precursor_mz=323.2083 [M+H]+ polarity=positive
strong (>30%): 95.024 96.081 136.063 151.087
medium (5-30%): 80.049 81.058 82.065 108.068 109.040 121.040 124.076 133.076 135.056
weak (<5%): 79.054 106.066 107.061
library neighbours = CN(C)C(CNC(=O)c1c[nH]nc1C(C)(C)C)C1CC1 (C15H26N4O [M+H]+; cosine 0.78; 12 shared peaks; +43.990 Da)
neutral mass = 322.2005
candidate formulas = C16H26N4O3 (+1.7 ppm), C16H34O2S2 (+3.1 ppm), C15H31ClN2O3 (-4.0 ppm), C15H30O7 (+5.8 ppm), C14H23FN8 (-6.0 ppm); 18 CHNOPSFCl formulas within 10 ppm
formula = C16H26N4O3
smiles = CNC(=O)CC1(O)CCCN(C(=O)c2c[nH]nc2C(C)(C)C)C1
instrument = Bruker timsTOF Pro 2
collision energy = 60 eV
ccs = 175.8
